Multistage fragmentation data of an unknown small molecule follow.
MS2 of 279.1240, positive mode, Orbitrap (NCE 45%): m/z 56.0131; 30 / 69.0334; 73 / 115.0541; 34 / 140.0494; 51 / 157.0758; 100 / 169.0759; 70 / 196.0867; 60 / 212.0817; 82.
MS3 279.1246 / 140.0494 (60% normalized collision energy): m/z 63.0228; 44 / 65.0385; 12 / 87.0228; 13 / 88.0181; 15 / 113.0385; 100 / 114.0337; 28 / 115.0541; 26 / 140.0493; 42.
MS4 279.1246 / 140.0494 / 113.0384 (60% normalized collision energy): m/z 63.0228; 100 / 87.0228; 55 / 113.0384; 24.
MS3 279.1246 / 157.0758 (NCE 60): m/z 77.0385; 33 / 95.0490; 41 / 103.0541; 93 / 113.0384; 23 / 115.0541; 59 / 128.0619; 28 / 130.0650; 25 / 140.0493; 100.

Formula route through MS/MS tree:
C16H15N4O+, minus C6H9N3O gives C10H6N+, minus CHN gives C9H5+
C16H15N4O+, minus C6H6N2O gives C10H9N2+
ADDUCT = [M+H-H2O]+
FORMULA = C16H16N4O2
SMILES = OC(c1ccccc1)c1cnn(Cc2noc(C3CC3)n2)c1
